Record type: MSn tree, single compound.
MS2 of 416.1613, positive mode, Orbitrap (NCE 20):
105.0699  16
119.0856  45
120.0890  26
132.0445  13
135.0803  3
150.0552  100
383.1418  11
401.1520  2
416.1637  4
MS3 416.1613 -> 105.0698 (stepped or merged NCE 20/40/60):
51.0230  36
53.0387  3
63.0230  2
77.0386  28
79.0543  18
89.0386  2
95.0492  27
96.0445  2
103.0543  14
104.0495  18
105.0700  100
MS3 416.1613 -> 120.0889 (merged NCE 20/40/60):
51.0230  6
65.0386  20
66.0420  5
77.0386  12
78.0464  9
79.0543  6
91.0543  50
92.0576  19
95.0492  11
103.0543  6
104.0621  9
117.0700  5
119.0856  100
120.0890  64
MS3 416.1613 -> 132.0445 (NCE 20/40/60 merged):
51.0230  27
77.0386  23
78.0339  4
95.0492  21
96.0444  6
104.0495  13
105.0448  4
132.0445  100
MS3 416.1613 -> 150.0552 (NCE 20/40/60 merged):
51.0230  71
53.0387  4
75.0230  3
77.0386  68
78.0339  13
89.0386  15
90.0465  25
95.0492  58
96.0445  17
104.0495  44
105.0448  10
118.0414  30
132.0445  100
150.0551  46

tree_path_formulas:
C24H22N3O4+ -(C16H13N3O4)-> C8H9+
C24H22N3O4+ -(C16H16N2O3)-> C8H6NO+
C24H22N3O4+ -(C16H14N2O2)-> C8H8NO2+
Adduct: [M+H]+
Formula: C24H21N3O4
Smiles: O=C(NO)c1ccc(Cn2c(=O)n(CCc3ccccc3)c(=O)c3ccccc32)cc1
